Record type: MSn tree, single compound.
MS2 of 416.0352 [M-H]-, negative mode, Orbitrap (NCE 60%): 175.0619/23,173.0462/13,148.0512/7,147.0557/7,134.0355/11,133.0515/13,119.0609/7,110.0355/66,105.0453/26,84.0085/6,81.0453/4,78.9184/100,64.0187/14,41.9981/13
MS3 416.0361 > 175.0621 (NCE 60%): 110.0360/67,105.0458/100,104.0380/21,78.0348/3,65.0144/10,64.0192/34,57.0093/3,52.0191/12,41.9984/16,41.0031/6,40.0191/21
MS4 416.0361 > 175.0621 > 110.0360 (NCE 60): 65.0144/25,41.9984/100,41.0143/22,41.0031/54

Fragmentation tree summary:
C17H15BrN5O3- -(C9H8BrNO2)-> C8H7N4O-
Question: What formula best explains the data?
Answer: C17H16BrN5O3
Question: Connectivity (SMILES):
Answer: Cc1c(C(=O)NCC(O)c2cccc(Br)c2)cnn1-c1ccc(=O)[nH]n1
